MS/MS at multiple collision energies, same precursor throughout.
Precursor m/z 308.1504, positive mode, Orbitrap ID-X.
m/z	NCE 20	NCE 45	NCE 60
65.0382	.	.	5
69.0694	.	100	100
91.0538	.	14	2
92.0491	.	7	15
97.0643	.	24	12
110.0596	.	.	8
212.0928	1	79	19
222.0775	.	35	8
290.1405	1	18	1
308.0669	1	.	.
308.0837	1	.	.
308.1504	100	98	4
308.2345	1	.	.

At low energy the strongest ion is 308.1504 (C17H18N5O+), but at high energy 69.0694 (C5H9+) outgrows it.
1. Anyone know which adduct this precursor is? [M+H]+
2. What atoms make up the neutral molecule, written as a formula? C17H17N5O
3. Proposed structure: O=C(Nc1cccc(-c2ccc3nncn3n2)c1)C1CCCC1
